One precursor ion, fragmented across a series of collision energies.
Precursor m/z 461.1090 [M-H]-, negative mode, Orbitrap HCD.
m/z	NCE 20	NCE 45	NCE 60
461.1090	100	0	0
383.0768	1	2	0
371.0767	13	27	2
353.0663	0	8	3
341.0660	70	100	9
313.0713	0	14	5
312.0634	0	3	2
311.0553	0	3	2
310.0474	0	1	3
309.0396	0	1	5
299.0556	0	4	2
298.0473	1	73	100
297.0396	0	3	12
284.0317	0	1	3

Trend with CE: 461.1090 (C22H21O11-) dominant early, 298.0473 (C16H10O6-) dominant late.
Which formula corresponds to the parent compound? C22H22O11
Enter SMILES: COc1cc(-c2cc(=O)c3c(O)c(C4OC(CO)C(O)C(O)C4O)c(O)cc3o2)ccc1O
Identify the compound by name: Isoscoparin
What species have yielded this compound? Isatis tinctoria, Gentiana sino-ornata, among others
